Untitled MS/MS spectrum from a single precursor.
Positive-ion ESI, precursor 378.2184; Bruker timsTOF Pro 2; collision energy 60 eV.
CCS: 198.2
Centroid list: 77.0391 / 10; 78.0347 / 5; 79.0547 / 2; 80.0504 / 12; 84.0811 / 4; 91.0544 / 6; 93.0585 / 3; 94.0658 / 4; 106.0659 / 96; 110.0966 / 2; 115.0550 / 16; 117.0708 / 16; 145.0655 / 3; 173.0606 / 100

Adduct [M+H]+ -> M = 378.2184 - 1.0073 = 377.2111 Da
Elemental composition C23H27N3O2 (+2.1 ppm, RDBE 12), picked from 44 formulas within 10 ppm.
Which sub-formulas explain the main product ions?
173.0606 C11H9O2+, loss of C12H19N3
117.0708 C9H9+, loss of C14H19N3O2
115.0550 C9H7+, loss of C14H21N3O2
106.0659 C7H8N+, loss of C16H20N2O2
80.0504 C5H6N+, loss of C18H22N2O2
Name: 3,7-dimethyl-N-{1-[1-(pyridin-4-yl)ethyl]piperidin-4-yl}-1-benzofuran-2-carboxamide; Formula: C23H27N3O2; SMILES: Cc1c(C(=O)NC2CCN(C(C)c3ccncc3)CC2)oc2c(C)cccc12
